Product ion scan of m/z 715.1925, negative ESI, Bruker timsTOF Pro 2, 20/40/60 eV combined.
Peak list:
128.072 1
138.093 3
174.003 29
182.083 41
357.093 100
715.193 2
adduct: [2M-H]-
neutral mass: 358.0999
formula: C15H19FN2O5S
groups: carboxylic acid, amide, sulfonamide, benzene ring, aryl fluoride
smiles: O=C(CCNS(=O)(=O)c1ccc(F)cc1)NC(CC1CC1)C(=O)O
